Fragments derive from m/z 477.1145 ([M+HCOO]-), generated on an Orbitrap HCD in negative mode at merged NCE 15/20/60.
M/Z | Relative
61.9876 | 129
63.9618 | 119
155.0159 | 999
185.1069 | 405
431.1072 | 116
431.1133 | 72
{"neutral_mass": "432.1177", "candidate_formulas": "C12H22ClFN6O8 (-2.0 ppm), C26H18F2O4 (-2.4 ppm), C15H19F6N4O2P (+3.0 ppm), C21H24N2O4S2 (-3.4 ppm), C10H21ClF4N6O6 (+3.6 ppm); 135 CHNOPSFCl formulas within 5 ppm", "formula": "C21H24N2O4S2", "fragments": "185.1069 C12H13N2-; 155.0159 C7H7O2S-; 63.9618 O2S-", "rdbe": "11", "groups": "sulfone, secondary amine, benzene ring, indole", "smiles": "Cc1ccc(S(=O)(=O)C2CS(=O)(=O)CC2NCCc2c[nH]c3ccccc23)cc1"}
